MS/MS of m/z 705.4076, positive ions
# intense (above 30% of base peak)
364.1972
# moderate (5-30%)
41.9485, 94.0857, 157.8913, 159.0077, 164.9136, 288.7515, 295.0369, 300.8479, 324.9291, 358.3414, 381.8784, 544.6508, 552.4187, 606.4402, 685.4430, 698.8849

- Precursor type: [2M+Na]+
- Formula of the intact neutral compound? C20H27N3O2
- MS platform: Bruker timsTOF Pro 2
- Collision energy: 20/40/60 eV combined
- CCS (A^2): 270.9
